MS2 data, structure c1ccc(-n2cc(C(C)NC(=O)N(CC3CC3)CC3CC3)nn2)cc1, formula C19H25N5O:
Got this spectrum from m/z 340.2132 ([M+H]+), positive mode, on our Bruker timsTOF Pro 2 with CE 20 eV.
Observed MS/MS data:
TALL: [126.1283, 144.0813, 215.0932]
MEDIUM: [104.0500, 152.1071, 169.1340, 172.0876, 340.2136]
SHORT: [98.0606, 124.1126, 162.0924, 243.1612]
CCS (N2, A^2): 188.4
